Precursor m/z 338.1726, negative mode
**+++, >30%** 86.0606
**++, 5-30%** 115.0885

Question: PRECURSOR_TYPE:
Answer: [M+HCOO]-
Question: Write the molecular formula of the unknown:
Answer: C15H23N3O3
Question: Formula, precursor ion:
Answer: C16H24N3O5-
Question: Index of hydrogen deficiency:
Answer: 6
Question: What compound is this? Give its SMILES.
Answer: CCOc1ccccc1CNC(=O)NCC(C)(C)C(N)=O
Question: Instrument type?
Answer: Bruker timsTOF Pro 2
Question: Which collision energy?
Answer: 60 eV
Question: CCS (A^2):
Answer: 182.2
